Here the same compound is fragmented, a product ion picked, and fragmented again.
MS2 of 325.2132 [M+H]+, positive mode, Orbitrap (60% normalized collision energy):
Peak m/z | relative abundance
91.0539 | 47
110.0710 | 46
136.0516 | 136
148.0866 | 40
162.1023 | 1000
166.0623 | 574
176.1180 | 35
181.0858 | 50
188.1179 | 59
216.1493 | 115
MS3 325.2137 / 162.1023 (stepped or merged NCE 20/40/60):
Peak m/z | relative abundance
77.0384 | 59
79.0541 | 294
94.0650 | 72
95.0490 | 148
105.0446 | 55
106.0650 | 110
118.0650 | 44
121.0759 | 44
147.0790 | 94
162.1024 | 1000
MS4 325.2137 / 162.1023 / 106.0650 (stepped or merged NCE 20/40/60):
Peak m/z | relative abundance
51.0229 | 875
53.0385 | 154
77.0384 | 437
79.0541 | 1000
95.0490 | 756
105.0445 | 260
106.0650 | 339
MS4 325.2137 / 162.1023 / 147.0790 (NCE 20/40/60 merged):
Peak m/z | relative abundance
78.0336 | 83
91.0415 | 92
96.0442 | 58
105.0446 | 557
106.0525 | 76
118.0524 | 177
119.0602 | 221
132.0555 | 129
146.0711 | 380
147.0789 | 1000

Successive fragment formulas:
C18H25N6+, minus C9H13N3 gives C9H12N3+, minus C2H4N2 gives C7H8N+
C18H25N6+, minus C9H13N3 gives C9H12N3+, minus CH3 gives C8H9N3+
formula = C18H24N6
smiles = Cc1cc(NC2CCN(c3ncnc4c3CCCC4)CC2)ncn1
